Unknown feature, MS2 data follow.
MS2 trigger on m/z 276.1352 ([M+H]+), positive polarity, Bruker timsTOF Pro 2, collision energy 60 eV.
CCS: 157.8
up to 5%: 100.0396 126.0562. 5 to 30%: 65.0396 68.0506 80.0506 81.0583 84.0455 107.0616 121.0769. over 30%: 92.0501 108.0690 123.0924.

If [M+H]+ is correct, the neutral compound is 276.1352 - 1.0073 = 275.1279 Da.
Within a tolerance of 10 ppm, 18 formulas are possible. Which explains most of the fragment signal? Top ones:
C11H18FN3O4 -0.8 ppm, 97%
C14H17N3O3 +3.4 ppm, 97%
C9H18ClN7O +6.5 ppm, 94%
C8H18N7O2P +7.1 ppm, 97%
C11H21N3O3S -8.9 ppm, 97%
Fragment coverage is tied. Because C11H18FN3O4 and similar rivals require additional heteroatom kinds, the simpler C14H17N3O3 is chosen (+3.4 ppm; RDBE 8).
Can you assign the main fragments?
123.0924 C7H11N2+, loss of C7H7NO3
121.0769 C7H9N2+, loss of C7H9NO3
108.0690 C6H8N2+, loss of C8H10NO3
92.0501 C6H6N+, loss of C8H12N2O3
84.0455 C4H6NO+, loss of C10H12N2O2
Our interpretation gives 3-(2,5-dioxopyrrolidin-1-yl)-N-methyl-N-(3-methylpyridin-2-yl)propanamide (C14H17N3O3): Cc1cccnc1N(C)C(=O)CCN1C(=O)CCC1=O
